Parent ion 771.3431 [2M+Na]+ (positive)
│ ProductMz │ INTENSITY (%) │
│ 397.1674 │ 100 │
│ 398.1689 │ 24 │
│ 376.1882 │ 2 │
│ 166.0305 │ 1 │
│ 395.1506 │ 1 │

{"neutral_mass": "374.1776", "formula": "C19H26N4O2S", "precursor_ion": "C38H52N8NaO4S2+", "smiles": "CC(C)c1nc(C2CCCCCN2C(=O)c2cc3c(s2)CCNC3)no1", "instrument": "Bruker timsTOF Pro 2", "collision_energy": "40 eV", "ccs": "276.0"}
